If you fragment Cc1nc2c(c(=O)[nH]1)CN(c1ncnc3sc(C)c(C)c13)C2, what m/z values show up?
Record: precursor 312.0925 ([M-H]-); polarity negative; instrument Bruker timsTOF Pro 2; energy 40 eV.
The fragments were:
strong (>30%): 123.057 [C6H7N2O-] 148.052 [C7H6N3O-] 164.028 [C7H6N3S-] 188.029 [C9H6N3S-] 228.060
medium (5-30%): 163.034 [C8H7N2S-] 271.066 312.093 [C15H14N5OS-]
